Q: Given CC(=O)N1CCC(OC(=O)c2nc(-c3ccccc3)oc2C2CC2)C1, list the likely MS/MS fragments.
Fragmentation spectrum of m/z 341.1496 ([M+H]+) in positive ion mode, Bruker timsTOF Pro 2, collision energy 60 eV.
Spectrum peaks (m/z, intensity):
{"productMz": [70.065, 77.039, 79.055, 91.055, 93.070, 103.054, 104.050, 105.070, 106.066, 107.073, 115.054, 116.050, 120.081, 122.097, 128.063, 129.071, 138.092, 150.092, 156.081, 184.076], "h": [999, 193, 71, 110, 127, 337, 509, 178, 109, 128, 170, 137, 361, 103, 94, 206, 72, 108, 76, 537]}
